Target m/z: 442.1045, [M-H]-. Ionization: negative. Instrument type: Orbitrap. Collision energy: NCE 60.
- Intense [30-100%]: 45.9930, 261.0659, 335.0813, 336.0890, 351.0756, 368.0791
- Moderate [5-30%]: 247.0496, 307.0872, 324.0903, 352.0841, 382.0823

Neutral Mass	443.1117
Candidate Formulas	C24H17N3O6 (+0.1 ppm), C16H18F5N3O6 (+0.5 ppm), C12H23ClF4N5O4P (+1.2 ppm), C19H23ClF5NOS (+2.0 ppm), C13H19F6N3O7 (-2.1 ppm); 133 CHNOPSFCl formulas within 5 ppm
Formula	C24H17N3O6
Fragments	382.0823 C22H12N3O4-; 368.0791 C22H12N2O4-; 335.0813 C22H11N2O2-; 261.0659 C16H9N2O2-; 45.9930 NO2-
Name	QNZ46
Smiles	COc1ccc2nc(C=Cc3cccc([N+](=O)[O-])c3)n(-c3ccc(C(=O)O)cc3)c(=O)c2c1
